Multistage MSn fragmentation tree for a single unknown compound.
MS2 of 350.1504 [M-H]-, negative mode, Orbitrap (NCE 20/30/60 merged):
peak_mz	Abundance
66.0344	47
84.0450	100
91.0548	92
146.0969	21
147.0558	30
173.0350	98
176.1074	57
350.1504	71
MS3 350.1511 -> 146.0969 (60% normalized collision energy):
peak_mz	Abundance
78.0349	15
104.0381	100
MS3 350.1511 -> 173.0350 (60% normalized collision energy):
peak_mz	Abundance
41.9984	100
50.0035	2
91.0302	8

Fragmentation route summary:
C20H20N3O3- -(C10H8N2O3)-> C10H12N-
C20H20N3O3- -(C11H15NO)-> C9H5N2O2-
{"formula": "C20H21N3O3", "smiles": "Cc1nc2cc(NC(=O)N3CCOC(Cc4ccccc4)C3)ccc2o1"}
